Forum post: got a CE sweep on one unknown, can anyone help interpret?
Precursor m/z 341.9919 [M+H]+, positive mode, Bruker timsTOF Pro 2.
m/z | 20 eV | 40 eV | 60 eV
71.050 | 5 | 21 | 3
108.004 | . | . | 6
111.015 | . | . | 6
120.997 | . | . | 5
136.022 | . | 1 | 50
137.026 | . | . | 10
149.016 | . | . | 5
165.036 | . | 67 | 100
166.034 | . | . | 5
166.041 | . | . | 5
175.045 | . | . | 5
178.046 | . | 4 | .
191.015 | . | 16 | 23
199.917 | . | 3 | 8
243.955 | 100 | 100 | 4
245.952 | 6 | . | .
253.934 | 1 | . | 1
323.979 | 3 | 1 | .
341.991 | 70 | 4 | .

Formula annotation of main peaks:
243.955 C7H7BrN3S+, 71.050 C4H7O+
Which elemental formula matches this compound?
C12H12BrN3O2S
Give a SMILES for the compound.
N(C(=O)C1CCCO1)c1cc(-c2ccc(Br)s2)n[nH]1
What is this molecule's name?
N-[3-(5-bromothiophen-2-yl)-1H-pyrazol-5-yl]oxolane-2-carboxamide
